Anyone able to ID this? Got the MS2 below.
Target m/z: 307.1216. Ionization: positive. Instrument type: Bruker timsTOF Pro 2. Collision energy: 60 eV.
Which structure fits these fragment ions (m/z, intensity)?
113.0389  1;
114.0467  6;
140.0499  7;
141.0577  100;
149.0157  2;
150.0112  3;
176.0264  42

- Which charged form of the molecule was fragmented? [M+H]+
- Parent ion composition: C16H20ClN2O2+
- Composition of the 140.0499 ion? C10H6N+
- Predicted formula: C16H19ClN2O2
- From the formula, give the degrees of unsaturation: 8
- Structure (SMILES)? COC1CC(CO)N(Cc2ccc(Cl)c3cccnc23)C1
- Exam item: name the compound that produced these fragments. [(2S,4R)-1-[(5-chloroquinolin-8-yl)methyl]-4-methoxypyrrolidin-2-yl]methanol
